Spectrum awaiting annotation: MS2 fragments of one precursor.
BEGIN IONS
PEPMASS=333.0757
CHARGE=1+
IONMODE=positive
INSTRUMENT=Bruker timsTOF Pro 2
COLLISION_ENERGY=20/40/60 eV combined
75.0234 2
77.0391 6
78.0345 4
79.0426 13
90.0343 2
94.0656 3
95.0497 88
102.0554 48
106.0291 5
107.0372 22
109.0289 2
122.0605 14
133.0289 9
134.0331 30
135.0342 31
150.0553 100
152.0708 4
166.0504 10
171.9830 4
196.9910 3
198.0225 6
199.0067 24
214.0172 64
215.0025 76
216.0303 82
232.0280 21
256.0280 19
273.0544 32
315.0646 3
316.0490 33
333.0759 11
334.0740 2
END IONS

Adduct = [M+H]+
Formula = C12H16N2O7S
Smiles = COC(=O)C(CO)NS(=O)(=O)c1ccc(OC)c(C(N)=O)c1
